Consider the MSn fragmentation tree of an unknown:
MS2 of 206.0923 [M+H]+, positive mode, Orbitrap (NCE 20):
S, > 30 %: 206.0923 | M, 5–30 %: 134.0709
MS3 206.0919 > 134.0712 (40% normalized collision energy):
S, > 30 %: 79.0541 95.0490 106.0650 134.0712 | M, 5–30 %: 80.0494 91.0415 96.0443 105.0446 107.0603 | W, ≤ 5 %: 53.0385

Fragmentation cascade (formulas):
C10H12N3O2+ -(C3H4O2)-> C7H8N3+
{"formula": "C10H11N3O2", "smiles": "Cc1cnc2nn(CCC(=O)O)cc2c1"}
